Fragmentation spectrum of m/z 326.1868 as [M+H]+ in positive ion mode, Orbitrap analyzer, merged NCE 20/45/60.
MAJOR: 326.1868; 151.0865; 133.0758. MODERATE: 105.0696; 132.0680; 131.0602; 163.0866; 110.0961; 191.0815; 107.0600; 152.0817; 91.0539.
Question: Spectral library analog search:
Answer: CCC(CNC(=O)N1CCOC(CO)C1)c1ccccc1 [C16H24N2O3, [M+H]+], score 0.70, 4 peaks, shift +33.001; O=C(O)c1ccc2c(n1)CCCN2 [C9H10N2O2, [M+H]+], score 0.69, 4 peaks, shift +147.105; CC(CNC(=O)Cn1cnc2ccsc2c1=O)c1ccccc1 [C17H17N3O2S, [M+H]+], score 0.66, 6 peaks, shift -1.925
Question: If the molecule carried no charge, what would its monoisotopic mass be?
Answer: 325.1790
Question: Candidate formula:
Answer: C19H23N3O2
Question: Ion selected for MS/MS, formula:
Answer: C19H24N3O2+
Question: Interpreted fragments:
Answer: 151.0865 C8H11N2O+; 133.0758 C8H9N2+; 132.0680 C8H8N2+; 131.0602 C8H7N2+; 105.0696 C8H9+
Question: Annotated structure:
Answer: c1nc2c(c(=O)n1CC(=O)NCCCc1ccccc1)CCCC2
